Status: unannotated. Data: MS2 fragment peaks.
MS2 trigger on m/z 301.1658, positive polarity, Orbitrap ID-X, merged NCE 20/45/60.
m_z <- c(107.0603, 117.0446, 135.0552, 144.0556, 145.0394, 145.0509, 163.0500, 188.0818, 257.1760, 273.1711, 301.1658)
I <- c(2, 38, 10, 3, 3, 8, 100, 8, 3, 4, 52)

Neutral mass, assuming [M+H]+: 301.1658 - 1.0073 = 300.1585 Da.
Candidate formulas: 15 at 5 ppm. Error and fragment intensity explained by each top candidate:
C16H20N4O2 -0.3 ppm, 100%
C9H20N10S -2.6 ppm, 23%
C13H21FN4O3 -4.1 ppm, 7%
C9H17FN10O +4.8 ppm, 33%
The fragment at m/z 273.1711 argues against C9H17FN10O, since only C16H20N4O2 gives a fit, namely C15H21N4O+.
Fragment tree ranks C16H20N4O2 first (-0.3 ppm, RDBE 9).
The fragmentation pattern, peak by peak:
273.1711 C15H21N4O+, loss of carbon monoxide (CO)
188.0818 C10H10N3O+, loss of C6H11NO
145.0394 C8H5N2O+, loss of C8H16N2O
135.0552 C7H7N2O+, loss of C9H14N2O
117.0446 C7H5N2+, loss of C9H16N2O2
Which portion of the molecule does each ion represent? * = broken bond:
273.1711 *NCCN(C(=O)c1cc2cnccc2[nH]1)C(*)CC(C)C
188.0818 *CCN(*)C(=O)c1cc2cnccc2[nH]1
145.0394 *C(=O)c1cc2cnccc2[nH]1
117.0446 *c1cc2cnccc2[nH]1
Correct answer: C1(CC(C)C)C(=O)NCCN1C(=O)c1cc2cnccc2[nH]1 with formula C16H20N4O2
